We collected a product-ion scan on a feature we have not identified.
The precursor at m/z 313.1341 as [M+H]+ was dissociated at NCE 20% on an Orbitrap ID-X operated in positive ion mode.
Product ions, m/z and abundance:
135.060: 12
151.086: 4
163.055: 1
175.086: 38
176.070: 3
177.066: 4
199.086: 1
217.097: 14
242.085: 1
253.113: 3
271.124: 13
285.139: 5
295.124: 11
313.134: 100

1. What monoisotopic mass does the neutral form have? 312.1274
2. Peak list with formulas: 271.124 C16H16FN2O+, 217.097 C12H13N2O2+, 175.086 C10H11N2O+
3. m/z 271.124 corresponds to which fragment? C16H16FN2O+
4. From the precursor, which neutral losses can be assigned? C2H2O (ketene) to 271.124
5. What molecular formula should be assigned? C18H17FN2O2
6. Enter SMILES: O=C(C)Nc1cccc(NC(=O)C2(c3ccc(F)cc3)CC2)c1
